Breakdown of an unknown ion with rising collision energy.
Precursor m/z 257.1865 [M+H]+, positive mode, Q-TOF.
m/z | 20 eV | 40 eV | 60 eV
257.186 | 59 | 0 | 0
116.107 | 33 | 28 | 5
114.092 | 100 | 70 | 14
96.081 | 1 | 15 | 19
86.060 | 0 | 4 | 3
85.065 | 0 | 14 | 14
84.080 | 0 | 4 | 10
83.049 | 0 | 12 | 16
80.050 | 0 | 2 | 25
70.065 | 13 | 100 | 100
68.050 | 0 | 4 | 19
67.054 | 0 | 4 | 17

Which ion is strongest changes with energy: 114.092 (C6H12NO+) at the low end, 70.065 (C4H8N+) at the high end.
- Assign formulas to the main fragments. 116.107 C6H14NO+; 114.092 C6H12NO+; 96.081 C6H10N+; 85.065 C5H9O+; 83.049 C5H7O+; 80.050 C5H6N+; 70.065 C4H8N+; 68.050 C4H6N+
- Which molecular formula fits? C13H24N2O3
- Proposed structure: CC1COCC(C)N1C(=O)CNCC1CCCO1
